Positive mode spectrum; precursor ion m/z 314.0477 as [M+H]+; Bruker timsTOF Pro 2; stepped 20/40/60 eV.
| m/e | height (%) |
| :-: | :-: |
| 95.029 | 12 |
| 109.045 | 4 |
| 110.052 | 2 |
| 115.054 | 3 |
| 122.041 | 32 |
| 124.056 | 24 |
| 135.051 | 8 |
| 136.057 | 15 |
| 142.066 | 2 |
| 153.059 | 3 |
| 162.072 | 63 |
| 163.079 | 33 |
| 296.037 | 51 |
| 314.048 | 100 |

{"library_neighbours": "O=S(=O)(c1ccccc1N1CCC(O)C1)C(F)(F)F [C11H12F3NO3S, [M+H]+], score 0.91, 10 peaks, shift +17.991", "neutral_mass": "313.0396", "formula": "C11H11F4NO3S", "groups": "sulfone, alcohol, aniline nitrogen, benzene ring, pyrrolidine, trifluoromethyl, aryl fluoride", "smiles": "O=S(=O)(c1cc(F)ccc1N1CCC(O)C1)C(F)(F)F", "name": "(3S)-1-(4-fluoro-2-trifluoromethanesulfonylphenyl)pyrrolidin-3-ol"}
